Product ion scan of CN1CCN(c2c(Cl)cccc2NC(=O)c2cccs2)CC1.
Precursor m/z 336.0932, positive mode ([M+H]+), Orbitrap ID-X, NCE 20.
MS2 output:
# Product m/z	Rel. Int.	assignment
336.0924	100	C16H19ClN3OS+
111.0551	99
156.9850	45
226.0430	39
110.9894	15	C5H3OS+
221.0723	3
224.0941	2	C11H15ClN3+
